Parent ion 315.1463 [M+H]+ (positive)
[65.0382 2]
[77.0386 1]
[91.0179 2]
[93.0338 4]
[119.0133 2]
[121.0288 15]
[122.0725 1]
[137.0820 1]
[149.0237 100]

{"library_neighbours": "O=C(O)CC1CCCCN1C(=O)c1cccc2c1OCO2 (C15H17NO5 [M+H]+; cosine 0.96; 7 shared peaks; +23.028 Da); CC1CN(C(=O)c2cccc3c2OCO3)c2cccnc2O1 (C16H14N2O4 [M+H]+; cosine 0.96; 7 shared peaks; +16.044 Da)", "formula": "C16H18N4O3", "fragments": "149.0237 C8H5O3+, 121.0288 C7H5O2+, 93.0338 C6H5O+", "smiles": "Cc1nc(C2CCCCN2C(=O)c2cccc3c2OCO3)n[nH]1", "instrument": "Bruker timsTOF Pro 2", "collision_energy": "60 eV"}
